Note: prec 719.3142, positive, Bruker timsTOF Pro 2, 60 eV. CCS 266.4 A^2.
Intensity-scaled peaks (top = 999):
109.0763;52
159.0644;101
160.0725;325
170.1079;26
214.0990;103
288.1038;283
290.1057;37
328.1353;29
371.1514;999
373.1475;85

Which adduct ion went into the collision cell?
[2M+Na]+
What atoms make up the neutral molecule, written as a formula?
C17H24N4O2S
Anyone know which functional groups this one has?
sulfone, benzene ring
Which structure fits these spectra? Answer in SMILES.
Cc1ccc(C(C)(C)C)cc1S(=O)(=O)C(C)c1nnnn1C1CC1
Chemical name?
5-[1-(5-tert-butyl-2-methylbenzenesulfonyl)ethyl]-1-cyclopropyl-1H-1,2,3,4-tetrazole
